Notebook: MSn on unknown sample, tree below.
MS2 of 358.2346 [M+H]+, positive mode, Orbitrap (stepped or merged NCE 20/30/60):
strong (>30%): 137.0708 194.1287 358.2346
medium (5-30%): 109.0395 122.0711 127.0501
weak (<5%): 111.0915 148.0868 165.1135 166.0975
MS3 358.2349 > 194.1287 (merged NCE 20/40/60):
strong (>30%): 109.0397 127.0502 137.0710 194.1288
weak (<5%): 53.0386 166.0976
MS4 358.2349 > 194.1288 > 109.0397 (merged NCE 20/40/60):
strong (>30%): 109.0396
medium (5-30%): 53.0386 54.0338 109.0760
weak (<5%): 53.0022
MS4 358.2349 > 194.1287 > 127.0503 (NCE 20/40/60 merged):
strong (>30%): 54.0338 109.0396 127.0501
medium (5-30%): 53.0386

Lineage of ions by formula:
C18H28N7O+ -(C8H12N4)-> C10H16N3O+ -(C5H11N)-> C5H5N2O+
Q: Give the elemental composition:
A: C18H27N7O
Q: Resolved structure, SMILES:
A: CCn1nc(C)cc1C(=O)NCCCN1CCN(c2ncccn2)CC1
